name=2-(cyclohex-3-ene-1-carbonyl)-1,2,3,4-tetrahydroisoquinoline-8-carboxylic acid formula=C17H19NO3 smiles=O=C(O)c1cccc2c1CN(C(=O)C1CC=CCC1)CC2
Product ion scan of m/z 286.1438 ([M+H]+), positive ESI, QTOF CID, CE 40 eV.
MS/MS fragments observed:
79.055 0.070 C6H7+
81.070 0.218 C6H9+
105.070 0.022 C8H9+
115.055 0.062 C9H7+
117.070 0.057 C9H9+
142.066 0.125 C10H8N+
160.076 1.000 C10H10NO+
161.060 0.021 C10H9O2+
204.066 0.048 C11H10NO3+
